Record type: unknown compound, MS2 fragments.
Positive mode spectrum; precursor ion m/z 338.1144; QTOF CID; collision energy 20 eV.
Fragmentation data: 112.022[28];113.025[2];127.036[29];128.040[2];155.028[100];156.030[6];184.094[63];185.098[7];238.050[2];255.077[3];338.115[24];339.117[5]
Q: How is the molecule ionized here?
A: [M+H]+
Q: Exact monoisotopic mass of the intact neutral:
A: 337.1060
Q: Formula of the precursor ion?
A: C16H18F2N3OS+
Q: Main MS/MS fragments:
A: 184.094 C10H12F2N+, 155.028 C6H7N2OS+, 127.036 C7H5F2+
Q: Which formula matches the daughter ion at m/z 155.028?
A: C6H7N2OS+
Q: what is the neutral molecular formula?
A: C16H17F2N3OS
Q: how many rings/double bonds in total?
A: 9
Q: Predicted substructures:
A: urea; benzene ring; thiazole; aryl fluoride
Q: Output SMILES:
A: Cc1nc(CNC(=O)N(Cc2ccc(F)cc2F)C2CC2)cs1
